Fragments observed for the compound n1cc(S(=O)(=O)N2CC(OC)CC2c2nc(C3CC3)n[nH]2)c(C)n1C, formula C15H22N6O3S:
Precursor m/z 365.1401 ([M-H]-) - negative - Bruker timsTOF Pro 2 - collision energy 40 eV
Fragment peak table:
77.9655:10[NO2S-] 80.0360:3 95.0610:28[C5H7N2-] 134.0706:5[C7H8N3-] 134.0753:2 146.0726:72[C8H8N3-] 147.0817:7 148.0881:56[C8H10N3-] 159.0231:69[C5H7N2O2S-] 163.0762:18 168.9946:9 174.0330:19[C5H8N3O2S-] 178.0970:38[C9H12N3O-] 184.0180:100[C6H6N3O2S-] 333.1125:3[C14H17N6O2S-]
Collision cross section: 188.1
